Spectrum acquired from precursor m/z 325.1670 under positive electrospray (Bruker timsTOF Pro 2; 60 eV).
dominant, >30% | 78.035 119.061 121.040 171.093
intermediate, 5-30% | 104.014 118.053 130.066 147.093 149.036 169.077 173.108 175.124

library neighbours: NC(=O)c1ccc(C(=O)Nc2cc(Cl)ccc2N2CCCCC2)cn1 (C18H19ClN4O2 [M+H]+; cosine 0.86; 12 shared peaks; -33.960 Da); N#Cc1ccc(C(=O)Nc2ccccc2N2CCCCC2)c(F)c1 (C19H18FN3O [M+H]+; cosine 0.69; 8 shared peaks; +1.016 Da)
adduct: [M+H]+
candidate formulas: C14H28O6S (-2.9 ppm), C18H20N4O2 (+3.4 ppm), C18H28OS2 (+4.8 ppm), C13H20F4N4O (+7.4 ppm); 32 CHNOPSFCl formulas within 10 ppm
formula: C18H20N4O2
name: N5-[2-(piperidin-1-yl)phenyl]pyridine-2,5-dicarboxamide
smiles: NC(=O)c1ccc(C(=O)Nc2ccccc2N2CCCCC2)cn1
